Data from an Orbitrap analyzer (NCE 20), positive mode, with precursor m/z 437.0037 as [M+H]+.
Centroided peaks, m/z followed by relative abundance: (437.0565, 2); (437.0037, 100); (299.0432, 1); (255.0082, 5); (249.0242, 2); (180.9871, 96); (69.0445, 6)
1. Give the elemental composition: C20H15Cl3N2OS
2. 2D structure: Clc1ccc(C(Cn2ccnc2)OCc2csc3c(Cl)cccc23)c(Cl)c1
3. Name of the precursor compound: Sertaconazole
